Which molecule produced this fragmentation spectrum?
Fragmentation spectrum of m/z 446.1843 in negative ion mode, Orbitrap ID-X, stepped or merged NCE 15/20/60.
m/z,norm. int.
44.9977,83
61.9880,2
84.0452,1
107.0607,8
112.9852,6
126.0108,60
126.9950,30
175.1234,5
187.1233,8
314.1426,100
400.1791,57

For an [M+HCOO]- ion, the uncharged species has mass 446.1843 - 44.9982 = 401.1861 Da.
Mass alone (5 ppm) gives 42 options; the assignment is C22H28ClN3O2, error -2.3 ppm, RDBE 10.
Fragment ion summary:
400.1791 C22H27ClN3O2-, loss of formic acid from the adduct (CH2O2)
314.1426 C18H21ClN3-, loss of C5H8O4
187.1233 C12H15N2-, loss of C11H14ClNO4
175.1234 C11H15N2-, loss of C12H14ClNO4
126.9950 C6H4ClO-, loss of C17H25N3O3
107.0607 C6H7N2-, loss of C17H22ClNO4
Candidate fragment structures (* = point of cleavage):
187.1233 *CC1CCN(c2ccnc(C)c2)CC1
175.1234 *C1CCN(c2ccnc(C)c2)CC1
126.9950 *Oc1ccc(Cl)cc1
107.0607 *N(*)c1ccnc(C)c1
Structure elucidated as Cc1cc(N2CCC(CNC(=O)C(C)(C)Oc3ccc(Cl)cc3)CC2)ccn1; its formula is C22H28ClN3O2.
